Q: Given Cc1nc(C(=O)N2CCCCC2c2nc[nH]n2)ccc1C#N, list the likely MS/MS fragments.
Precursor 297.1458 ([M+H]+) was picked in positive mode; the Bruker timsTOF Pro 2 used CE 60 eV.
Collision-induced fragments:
117.045:100 90.034:52 120.057:11 108.056:11 135.056:8 84.081:6 136.088:6 82.041:5 92.050:3 107.048:2
